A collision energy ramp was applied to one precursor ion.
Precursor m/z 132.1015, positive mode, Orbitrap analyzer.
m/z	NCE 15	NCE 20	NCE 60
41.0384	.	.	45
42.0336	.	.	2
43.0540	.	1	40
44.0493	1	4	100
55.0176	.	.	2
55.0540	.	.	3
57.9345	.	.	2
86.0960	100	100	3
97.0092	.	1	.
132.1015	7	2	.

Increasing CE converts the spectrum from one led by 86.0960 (C5H12N+) to one led by 44.0493 (C2H6N+).
- What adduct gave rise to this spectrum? [M+H]+
- Assigned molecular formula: C6H13NO2
- Natural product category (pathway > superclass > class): Amino acids and Peptides; Small peptides; Aminoacids
- Which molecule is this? L-leucine
- Output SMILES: CC(C)CC(N)C(=O)O
- Detected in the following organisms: Caenorhabditis elegans, Homo sapiens, Saccharomyces cerevisiae, Punica granatum and others
